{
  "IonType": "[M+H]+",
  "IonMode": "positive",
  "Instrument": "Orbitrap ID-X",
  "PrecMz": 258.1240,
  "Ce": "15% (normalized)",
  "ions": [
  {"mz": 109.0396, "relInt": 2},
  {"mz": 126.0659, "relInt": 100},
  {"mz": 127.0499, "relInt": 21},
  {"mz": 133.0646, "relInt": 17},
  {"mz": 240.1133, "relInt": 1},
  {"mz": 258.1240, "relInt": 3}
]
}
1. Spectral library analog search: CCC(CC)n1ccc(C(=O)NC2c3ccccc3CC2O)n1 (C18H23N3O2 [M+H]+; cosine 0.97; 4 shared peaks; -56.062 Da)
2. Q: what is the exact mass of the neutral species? 257.1164
3. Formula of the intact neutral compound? C14H15N3O2
4. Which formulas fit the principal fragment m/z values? 133.0646 C9H9O+; 126.0659 C5H8N3O+
5. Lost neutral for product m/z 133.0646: C5H7N3O
6. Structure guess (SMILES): Cn1cnc(C(=O)NC2c3ccccc3CC2O)c1
